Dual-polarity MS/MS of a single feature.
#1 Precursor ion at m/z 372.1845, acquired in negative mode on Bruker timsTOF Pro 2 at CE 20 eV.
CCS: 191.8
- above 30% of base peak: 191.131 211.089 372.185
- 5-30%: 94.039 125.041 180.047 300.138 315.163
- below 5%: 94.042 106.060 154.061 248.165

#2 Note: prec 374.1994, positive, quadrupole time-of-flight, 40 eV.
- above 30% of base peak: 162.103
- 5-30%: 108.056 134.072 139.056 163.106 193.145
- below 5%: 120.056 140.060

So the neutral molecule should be 373.1918 from 372.1845 as [M-H]-, 373.1921 from 374.1994 as [M+H]+.
What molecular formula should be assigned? C19H24FN5O2. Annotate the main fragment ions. from the [M+H]+ precursor, 193.145 C10H17N4+, 139.056 C8H8FO+, 108.056 C5H6N3+. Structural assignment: COc1ccc(CNC(=O)N(C)C2CCCN(c3cccnn3)C2)cc1F.
